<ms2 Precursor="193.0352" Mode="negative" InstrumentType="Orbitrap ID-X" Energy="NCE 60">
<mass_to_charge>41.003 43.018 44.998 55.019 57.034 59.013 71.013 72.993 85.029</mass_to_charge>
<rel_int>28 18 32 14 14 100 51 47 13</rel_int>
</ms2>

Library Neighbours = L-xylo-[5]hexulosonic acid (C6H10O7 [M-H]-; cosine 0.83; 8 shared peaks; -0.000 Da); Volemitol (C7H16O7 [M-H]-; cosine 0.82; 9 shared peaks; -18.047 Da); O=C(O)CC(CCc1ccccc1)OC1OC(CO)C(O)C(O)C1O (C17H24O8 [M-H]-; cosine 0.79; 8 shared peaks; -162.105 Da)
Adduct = [M-H]-
Neutral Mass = 194.0427
Candidate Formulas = C6H10O7 (-0.9 ppm), C7H9ClF2N2 (+1.3 ppm), C5H5F3N4O (+4.8 ppm)
Formula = C6H10O7
Fragments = 72.993 C2HO3-; 71.013 C3H3O2-; 59.013 C2H3O2-; 44.998 CHO2-; 41.003 C2HO-
Np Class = Carbohydrates > Saccharides
Smiles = O=C(O)C1OC(O)C(O)C(O)C1O
Name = D-GlcA
Reported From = Solanum lycopersicum, Eremurus turkestanicus, Eremurus roseolus and 2 more
